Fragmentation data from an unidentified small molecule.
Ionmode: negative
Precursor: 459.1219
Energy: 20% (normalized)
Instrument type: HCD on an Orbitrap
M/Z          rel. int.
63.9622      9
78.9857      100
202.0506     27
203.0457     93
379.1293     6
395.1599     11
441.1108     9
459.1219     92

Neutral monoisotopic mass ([M-H]-): 459.1219 + 1.0073 = 460.1292 Da
The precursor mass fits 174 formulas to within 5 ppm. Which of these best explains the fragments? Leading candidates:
C23H25FN2O3S2 +0.2 ppm, 100%
C16H25N6O6PS -0.5 ppm, 100%
C16H30F5O3PS2 -0.5 ppm, 100%
C15H21FN8O6S +0.6 ppm, 100%
C22H24N2O7S -2.7 ppm, 100%
Coverage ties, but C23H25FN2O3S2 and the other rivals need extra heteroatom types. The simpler C22H24N2O7S is right (-2.7 ppm; RDBE 12).
Assign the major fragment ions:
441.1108 C22H21N2O6S-, loss of water (H2O)
379.1293 C21H19N2O5-, loss of CH4O2S
203.0457 C10H7N2O3-, loss of C12H16O4S
202.0506 C11H8NO3-, loss of C11H15NO4S
78.9857 CH3O2S-, loss of C21H20N2O5
63.9622 O2S-, loss of C22H23N2O5
Assign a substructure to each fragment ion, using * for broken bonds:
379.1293 *CC(c1ccc(OC)c(OCC)c1)N1C(=O)c2cccc(NC(C)=O)c2C1=O
203.0457 *N1C(=O)c2cccc(NC(C)=O)c2C1=O
78.9857 *S(C)(=O)=O
The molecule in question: Apremilast (C22H24N2O7S), SMILES CCOc1cc(C(CS(C)(=O)=O)N2C(=O)c3cccc(NC(C)=O)c3C2=O)ccc1OC.
